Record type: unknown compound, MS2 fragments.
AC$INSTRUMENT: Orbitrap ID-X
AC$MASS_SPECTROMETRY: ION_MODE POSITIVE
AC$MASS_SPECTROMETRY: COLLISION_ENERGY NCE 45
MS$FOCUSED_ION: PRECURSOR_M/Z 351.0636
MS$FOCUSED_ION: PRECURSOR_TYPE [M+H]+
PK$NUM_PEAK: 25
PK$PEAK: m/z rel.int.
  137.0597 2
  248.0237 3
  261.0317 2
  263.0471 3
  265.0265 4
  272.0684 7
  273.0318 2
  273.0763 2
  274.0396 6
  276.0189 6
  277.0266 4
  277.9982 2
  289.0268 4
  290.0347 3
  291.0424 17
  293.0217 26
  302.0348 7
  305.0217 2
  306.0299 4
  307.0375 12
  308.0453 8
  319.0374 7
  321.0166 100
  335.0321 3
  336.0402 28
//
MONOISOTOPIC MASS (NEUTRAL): 350.0557
Can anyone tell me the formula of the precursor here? C17H16ClO6+
Determine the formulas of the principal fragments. 336.0402 C16H13ClO6+; 321.0166 C15H10ClO6+; 308.0453 C15H13ClO5+; 307.0375 C15H12ClO5+; 302.0348 C16H11ClO4+; 293.0217 C14H10ClO5+; 291.0424 C15H12ClO4+; 272.0684 C15H12O5+
What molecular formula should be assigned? C17H15ClO6
Which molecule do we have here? Dehydrogriseofulvin
Annotation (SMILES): COC1=CC(=O)C=C(C)C12Oc1c(Cl)c(OC)cc(OC)c1C2=O
